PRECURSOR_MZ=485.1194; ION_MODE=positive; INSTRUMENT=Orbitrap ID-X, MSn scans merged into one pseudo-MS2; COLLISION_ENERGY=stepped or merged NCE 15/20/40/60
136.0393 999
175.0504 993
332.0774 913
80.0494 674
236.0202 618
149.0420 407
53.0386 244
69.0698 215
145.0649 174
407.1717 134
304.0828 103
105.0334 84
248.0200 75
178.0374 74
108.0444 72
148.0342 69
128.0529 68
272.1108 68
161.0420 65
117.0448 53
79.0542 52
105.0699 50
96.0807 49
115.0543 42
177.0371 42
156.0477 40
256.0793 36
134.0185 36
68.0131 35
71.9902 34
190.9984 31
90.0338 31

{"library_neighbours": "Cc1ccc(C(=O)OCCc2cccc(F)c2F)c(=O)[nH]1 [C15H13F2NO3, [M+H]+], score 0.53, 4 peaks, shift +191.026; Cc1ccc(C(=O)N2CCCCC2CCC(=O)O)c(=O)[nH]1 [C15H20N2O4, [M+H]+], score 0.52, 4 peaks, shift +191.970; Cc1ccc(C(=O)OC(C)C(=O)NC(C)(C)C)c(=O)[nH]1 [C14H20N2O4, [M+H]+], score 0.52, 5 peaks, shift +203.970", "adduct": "[M+H]+", "neutral_mass": "484.1127", "candidate_formulas": "C24H24N2O5S2 (-1.1 ppm), C30H22F2S2 (-2.0 ppm), C22H15F3N6O4 (+3.0 ppm), C26H18FN4O3P (+4.3 ppm), C21H25ClF4O4S (+4.8 ppm); 227 CHNOPSFCl formulas within 5 ppm", "formula": "C24H24N2O5S2", "precursor_ion": "C24H25N2O5S2+", "fragments": "332.0774 C17H18NO2S2+; 136.0393 C7H6NO2+; 80.0494 C5H6N+", "diagnostic_ions": "105.0334 = benzoyl", "groups": "carboxylic acid, amide, lactam, phenol, thioether, benzene ring", "smiles": "Cc1ccc(C=C2SC(=S)N(CCCCCC(=O)Nc3ccc(C(=O)O)c(O)c3)C2=O)cc1"}
